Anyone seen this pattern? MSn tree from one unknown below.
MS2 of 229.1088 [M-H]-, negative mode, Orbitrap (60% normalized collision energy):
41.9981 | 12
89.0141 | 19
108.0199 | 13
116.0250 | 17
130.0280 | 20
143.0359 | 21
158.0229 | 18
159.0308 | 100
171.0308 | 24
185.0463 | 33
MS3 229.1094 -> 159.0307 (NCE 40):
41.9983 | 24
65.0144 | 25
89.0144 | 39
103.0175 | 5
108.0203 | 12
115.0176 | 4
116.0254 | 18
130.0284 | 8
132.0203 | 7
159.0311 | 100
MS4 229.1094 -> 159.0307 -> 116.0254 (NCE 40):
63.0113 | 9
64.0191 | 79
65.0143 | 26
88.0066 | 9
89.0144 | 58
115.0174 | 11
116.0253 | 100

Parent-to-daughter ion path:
C12H13N4O- -(C5H10)-> C7H3N4O- -(CHNO)-> C6H2N3-
Neutral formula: C12H14N4O. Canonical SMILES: C#Cc1cnc2[nH]c(=O)n(C(CC)CC)c2n1. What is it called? Tirasemtiv.
